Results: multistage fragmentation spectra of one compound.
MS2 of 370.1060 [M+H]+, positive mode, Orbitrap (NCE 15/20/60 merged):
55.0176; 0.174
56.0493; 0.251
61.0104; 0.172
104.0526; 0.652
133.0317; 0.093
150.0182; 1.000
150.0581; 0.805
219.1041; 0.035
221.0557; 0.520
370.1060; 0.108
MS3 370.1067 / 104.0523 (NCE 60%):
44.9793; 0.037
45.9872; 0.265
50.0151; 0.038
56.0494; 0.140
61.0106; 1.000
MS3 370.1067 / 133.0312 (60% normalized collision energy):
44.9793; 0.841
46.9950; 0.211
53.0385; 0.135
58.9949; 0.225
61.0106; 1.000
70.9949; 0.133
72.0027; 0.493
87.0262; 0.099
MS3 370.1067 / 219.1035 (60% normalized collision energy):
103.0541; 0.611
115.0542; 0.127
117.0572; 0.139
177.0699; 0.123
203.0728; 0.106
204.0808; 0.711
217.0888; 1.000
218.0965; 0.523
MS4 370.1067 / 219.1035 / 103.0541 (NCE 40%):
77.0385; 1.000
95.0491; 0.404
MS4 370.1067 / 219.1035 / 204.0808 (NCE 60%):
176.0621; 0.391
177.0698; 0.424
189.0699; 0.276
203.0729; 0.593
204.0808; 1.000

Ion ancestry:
C15H20N3O6S+, minus C11H10N2O6 gives C4H10NS+
C15H20N3O6S+, minus C10H11N3O4 gives C5H9O2S+
Q: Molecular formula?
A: C15H19N3O6S
Q: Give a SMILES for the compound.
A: CSCCC(NC(=O)CCNC(=O)c1ccc([N+](=O)[O-])cc1)C(=O)O
